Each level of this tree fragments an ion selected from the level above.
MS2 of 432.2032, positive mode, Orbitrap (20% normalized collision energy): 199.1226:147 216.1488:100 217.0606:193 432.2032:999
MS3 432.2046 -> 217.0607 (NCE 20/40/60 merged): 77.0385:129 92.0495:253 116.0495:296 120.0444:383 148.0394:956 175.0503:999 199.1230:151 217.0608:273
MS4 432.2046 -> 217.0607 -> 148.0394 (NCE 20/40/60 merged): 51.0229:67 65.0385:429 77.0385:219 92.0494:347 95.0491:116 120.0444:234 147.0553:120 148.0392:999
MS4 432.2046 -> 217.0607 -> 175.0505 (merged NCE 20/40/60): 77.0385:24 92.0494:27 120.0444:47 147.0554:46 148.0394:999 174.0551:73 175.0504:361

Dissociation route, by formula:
C24H26N5O3+ -(C13H17N3)-> C11H9N2O3+ -(C3H3NO)-> C8H6NO2+
C24H26N5O3+ -(C13H17N3)-> C11H9N2O3+ -(C2H2O)-> C9H7N2O2+
Question: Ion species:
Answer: [M+H]+
Question: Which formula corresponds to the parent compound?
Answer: C24H25N5O3
Question: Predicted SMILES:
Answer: N#Cc1ccc(CN2CCC(NC(=O)CC3NC(=O)c4ccccc4NC3=O)CC2)cc1
